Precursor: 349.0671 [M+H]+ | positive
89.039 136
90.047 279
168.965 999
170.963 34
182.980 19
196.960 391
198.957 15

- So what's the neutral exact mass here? 348.0586
- Elemental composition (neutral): C15H17BrN4O
- Peak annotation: 196.960 C8H6BrO+; 168.965 C7H6Br+; 90.047 C7H6+; 89.039 C7H5+
- Give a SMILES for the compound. Cc1cc(Br)cc(C(=O)N2CCC(n3cncn3)CC2)c1
- Which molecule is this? 1-(3-bromo-5-methylbenzoyl)-4-(1H-1,2,4-triazol-1-yl)piperidine
- Which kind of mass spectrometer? Bruker timsTOF Pro 2
- CE: 60 eV
